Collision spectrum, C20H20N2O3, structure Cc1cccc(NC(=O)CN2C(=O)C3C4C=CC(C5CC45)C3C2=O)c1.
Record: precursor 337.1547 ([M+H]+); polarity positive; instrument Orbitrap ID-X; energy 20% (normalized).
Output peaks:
#mz | int % | Annotation
337.1544 | 32 | C20H21N2O3+
319.1443 | 4 | C20H19N2O2+
245.0921 | 26 | C13H13N2O3+
230.0813 | 89 | C13H12NO3+
220.0970 | 100 | 
202.0863 | 45 | C12H12NO2+
110.0238 | 6 | C5H4NO2+
108.0807 | 2 | C7H10N+
105.0697 | 3 | C8H9+
